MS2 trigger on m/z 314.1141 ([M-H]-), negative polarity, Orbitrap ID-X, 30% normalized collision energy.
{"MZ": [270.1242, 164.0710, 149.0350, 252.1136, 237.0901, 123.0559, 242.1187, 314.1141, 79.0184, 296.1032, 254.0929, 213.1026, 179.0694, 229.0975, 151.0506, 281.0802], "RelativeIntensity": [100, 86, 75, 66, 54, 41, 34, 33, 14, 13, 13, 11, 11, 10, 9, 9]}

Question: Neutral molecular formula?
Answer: C16H17N3O4
Question: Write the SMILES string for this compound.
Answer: [nH]1nc(C)c(C)c(C(=O)N(C)Cc2ccc(C(=O)O)cc2)c1=O
